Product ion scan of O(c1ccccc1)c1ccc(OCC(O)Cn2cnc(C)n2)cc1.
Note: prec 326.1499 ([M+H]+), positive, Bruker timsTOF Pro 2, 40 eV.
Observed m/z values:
84.056	100
97.064	27
96.056	20
131.050	15
124.088	14
132.057	13
141.071	12
129.070	9
Ion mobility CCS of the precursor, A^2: 188.6
